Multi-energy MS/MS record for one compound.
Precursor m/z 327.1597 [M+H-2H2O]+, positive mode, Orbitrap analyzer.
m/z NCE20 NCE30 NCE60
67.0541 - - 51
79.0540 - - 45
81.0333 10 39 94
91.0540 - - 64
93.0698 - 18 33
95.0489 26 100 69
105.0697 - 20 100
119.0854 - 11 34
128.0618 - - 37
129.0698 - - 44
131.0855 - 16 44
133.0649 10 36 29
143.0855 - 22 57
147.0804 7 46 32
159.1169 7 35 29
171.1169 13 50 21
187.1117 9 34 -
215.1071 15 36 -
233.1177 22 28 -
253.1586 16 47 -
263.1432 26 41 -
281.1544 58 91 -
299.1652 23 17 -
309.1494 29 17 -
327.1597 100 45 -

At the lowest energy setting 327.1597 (C20H23O4+) is the base peak; at the highest, 105.0697 (C8H9+) is.
- Fragmentation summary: 309.1494 C20H21O3+, 299.1652 C19H23O3+, 281.1544 C19H21O2+, 263.1432 C19H19O+, 253.1586 C18H21O+, 233.1177 C14H17O3+, 215.1071 C14H15O2+, 187.1117 C13H15O+
- Which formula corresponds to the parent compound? C20H26O6
- Metabolite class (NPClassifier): Terpenoids > Diterpenoids > Colensane and Clerodane diterpenoids
- Elucidated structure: CC1CC(O)C2(CO)C(CO)=CCCC2C12CC(c1ccoc1)OC2=O
- Literature-reported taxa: Teucrium resupinatum, Teucrium polium, Teucrium botrys, Teucrium salviastrum and 1 more
